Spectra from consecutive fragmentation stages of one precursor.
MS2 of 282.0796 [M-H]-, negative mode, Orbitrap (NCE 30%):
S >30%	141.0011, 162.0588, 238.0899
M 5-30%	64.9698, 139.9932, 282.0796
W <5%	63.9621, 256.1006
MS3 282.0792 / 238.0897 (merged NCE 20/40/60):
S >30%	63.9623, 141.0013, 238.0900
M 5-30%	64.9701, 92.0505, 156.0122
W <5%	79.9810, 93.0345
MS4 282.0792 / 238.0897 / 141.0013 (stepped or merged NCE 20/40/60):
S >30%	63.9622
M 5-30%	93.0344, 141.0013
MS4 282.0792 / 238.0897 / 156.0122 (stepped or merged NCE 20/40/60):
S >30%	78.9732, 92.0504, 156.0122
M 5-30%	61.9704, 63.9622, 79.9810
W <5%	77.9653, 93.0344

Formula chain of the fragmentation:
C13H16NO4S-, minus CO2 gives C12H16NO2S-, minus C6H11N gives C6H5O2S-
C13H16NO4S-, minus CO2 gives C12H16NO2S-, minus C6H10 gives C6H6NO2S-
Formula	C13H17NO4S
Smiles	O=C(O)c1ccc(S(=O)(=O)N2CCC(C)CC2)cc1
